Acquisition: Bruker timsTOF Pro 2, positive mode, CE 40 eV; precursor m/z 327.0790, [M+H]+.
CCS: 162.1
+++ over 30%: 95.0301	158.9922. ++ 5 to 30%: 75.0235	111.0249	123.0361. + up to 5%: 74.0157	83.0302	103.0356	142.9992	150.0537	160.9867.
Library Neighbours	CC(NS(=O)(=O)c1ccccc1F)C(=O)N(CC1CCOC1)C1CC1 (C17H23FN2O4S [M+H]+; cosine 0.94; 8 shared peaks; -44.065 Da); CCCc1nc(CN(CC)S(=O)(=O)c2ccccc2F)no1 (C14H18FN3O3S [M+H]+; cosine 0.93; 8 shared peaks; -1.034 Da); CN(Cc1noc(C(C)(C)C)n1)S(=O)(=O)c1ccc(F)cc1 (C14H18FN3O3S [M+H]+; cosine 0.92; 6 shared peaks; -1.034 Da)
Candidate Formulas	C12H21Cl2N2O2P (-0.1 ppm), C12H14F4N2O2S (+1.6 ppm), C11H16ClF5O3 (+2.8 ppm), C10H19N2O6PS (+4.8 ppm), C14H21ClF2S2 (-7.4 ppm); 89 CHNOPSFCl formulas within 10 ppm
Formula	C12H14F4N2O2S
Fragments	158.9922 C6H4FO2S+; 75.0235 C6H3+
Rdbe	5
Groups	primary amine; sulfonamide; benzene ring; piperidine; trifluoromethyl; aryl fluoride
Smiles	NC1CCC(C(F)(F)F)N(S(=O)(=O)c2ccccc2F)C1
